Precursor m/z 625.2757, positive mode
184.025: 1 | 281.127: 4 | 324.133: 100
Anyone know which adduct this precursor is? [2M+Na]+. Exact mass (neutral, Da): 301.1426. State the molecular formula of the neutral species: C16H19N3O3. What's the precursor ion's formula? C32H38N6NaO6+. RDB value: 9. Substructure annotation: amide, benzene ring. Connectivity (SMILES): O=C(COc1ccccc1-c1nnco1)N1CCCCCC1. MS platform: Bruker timsTOF Pro 2. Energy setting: 20/40/60 eV combined. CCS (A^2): 242.7.
